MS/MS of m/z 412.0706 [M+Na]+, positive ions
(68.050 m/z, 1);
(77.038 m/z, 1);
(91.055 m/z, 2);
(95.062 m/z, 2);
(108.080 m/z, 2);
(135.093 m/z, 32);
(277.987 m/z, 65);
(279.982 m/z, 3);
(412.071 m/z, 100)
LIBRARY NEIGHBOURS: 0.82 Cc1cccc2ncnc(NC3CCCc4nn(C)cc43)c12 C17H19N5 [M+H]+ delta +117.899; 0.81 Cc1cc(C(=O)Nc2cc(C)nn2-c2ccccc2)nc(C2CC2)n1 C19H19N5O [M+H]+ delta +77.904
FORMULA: C18H17Cl2N5O
PRECURSOR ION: C18H17Cl2N5NaO+
FRAGMENTS: 277.987 C10H7Cl2N3NaO+
GROUPS: benzene ring, pyrazole, aryl chloride
SMILES: Cn1ncc2c1CCCC2Nc1cnn(-c2ccc(Cl)cc2)c(=O)c1Cl
NAME: 4-chloro-2-(4-chlorophenyl)-5-[(1-methyl-4,5,6,7-tetrahydro-1H-indazol-4-yl)amino]-2,3-dihydropyridazin-3-one
INSTRUMENT: Bruker timsTOF Pro 2
COLLISION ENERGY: stepped 20/40/60 eV
CCS: 212.2
